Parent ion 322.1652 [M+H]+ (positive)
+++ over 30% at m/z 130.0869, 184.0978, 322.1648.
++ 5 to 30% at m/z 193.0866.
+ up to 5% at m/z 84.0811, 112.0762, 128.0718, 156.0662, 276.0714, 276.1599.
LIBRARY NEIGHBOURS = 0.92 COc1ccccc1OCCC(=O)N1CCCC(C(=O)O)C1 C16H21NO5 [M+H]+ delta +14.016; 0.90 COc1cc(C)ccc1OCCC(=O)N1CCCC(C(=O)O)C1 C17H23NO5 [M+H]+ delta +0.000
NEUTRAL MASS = 321.1576
FORMULA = C17H23NO5
FRAGMENTS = 193.0866 C11H13O3+, 184.0978 C9H14NO3+, 130.0869 C6H12NO2+
SMILES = COc1cc(C)ccc1OCCC(=O)N1CCC(C)(C(=O)O)C1
NAME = 1-[3-(2-methoxy-4-methylphenoxy)propanoyl]-3-methylpyrrolidine-3-carboxylic acid
INSTRUMENT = Bruker timsTOF Pro 2
COLLISION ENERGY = 20 eV
CCS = 177.8
